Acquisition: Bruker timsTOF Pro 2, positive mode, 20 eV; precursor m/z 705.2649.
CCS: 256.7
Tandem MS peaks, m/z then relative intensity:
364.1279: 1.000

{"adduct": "[2M+Na]+", "formula": "C18H19N3O4", "fragments": "364.1279 C18H19N3NaO4+"}
